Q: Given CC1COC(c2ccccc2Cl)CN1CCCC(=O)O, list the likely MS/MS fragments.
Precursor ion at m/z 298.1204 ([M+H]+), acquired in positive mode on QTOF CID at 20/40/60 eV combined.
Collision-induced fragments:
30-100%: 298.1210 [C15H21ClNO3+]
5-30%: 154.0421 [C8H9ClN+] 222.0685 [C12H13ClNO+] 118.0654 [C8H8N+] 87.0442 [C4H7O2+] 119.0729 [C8H9N+] 212.0836 [C11H15ClNO+]
Ion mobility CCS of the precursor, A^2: 163.9
